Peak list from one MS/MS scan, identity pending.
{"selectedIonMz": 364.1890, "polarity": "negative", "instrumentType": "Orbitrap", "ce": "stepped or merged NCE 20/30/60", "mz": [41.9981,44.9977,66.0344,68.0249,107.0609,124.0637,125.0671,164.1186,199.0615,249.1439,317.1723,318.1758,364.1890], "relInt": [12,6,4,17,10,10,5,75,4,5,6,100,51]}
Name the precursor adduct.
[M-H]-
What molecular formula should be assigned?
C19H23N7O
Which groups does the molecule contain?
urea; benzene ring; piperidine; pyrazole
Annotation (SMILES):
Cc1[nH]ncc1C1CCN(C(=O)Nc2cccc(-c3ncn(C)n3)c2)CC1
